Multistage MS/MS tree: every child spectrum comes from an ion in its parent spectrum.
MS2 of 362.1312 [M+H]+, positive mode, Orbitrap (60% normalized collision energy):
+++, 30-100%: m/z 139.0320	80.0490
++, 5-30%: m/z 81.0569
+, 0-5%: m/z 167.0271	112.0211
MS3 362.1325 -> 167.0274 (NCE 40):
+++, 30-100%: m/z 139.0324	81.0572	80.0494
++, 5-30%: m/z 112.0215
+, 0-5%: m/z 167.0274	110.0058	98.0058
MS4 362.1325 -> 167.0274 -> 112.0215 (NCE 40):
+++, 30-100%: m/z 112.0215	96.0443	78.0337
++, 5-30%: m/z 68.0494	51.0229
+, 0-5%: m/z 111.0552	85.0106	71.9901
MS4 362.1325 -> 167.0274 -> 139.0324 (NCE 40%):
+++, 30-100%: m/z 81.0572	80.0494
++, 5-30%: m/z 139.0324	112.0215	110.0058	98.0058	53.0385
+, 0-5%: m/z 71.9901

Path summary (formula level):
C21H20N3OS+ -(C14H13N)-> C7H7N2OS+ -(C2HNO)-> C5H6NS+
C21H20N3OS+ -(C14H13N)-> C7H7N2OS+ -(CO)-> C6H7N2S+
{"formula": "C21H19N3OS", "smiles": "Cc1ccnc(SCC(=O)N2c3ccccc3CCc3ccccc32)n1"}
